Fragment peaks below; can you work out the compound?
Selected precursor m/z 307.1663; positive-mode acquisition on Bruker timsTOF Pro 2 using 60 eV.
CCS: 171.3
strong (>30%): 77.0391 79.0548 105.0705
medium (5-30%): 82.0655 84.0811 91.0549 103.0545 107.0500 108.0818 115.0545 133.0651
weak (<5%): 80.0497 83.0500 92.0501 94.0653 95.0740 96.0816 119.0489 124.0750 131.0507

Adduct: [M+H]+. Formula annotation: C16H22N2O4. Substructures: amide, benzene ring, morpholine. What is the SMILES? CC1(C)CN(C(=O)CC(N)=O)CC(COc2ccccc2)O1.
